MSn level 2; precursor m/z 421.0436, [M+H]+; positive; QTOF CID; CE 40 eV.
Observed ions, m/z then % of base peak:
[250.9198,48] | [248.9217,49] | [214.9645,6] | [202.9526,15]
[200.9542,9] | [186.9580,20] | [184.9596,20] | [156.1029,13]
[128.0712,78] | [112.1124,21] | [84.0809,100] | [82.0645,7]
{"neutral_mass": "420.0355", "formula": "C15H21BrN2O5S", "precursor_ion": "C15H22BrN2O5S+", "fragments": "248.9217 C7H6BrO3S+, 184.9596 C7H6BrO+, 128.0712 C6H10NO2+, 112.1124 C7H14N+, 84.0809 C5H10N+", "name": "ethyl 4-(3-bromo-4-methoxybenzenesulfonamido)piperidine-1-carboxylate", "smiles": "C1CN(C(=O)OCC)CCC1NS(=O)(=O)c1ccc(OC)c(Br)c1"}
